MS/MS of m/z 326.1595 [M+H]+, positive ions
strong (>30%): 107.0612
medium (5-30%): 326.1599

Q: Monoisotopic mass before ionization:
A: 325.1514
Q: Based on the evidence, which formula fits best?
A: C15H18F3N5
Q: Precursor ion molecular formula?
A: C15H19F3N5+
Q: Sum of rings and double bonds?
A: 8
Q: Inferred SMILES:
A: C=Cn1cc(CN2CCCC(n3ccc(C(F)(F)F)n3)C2)cn1
Q: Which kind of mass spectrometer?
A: Bruker timsTOF Pro 2
Q: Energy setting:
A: 20 eV
Q: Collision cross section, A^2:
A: 169.2
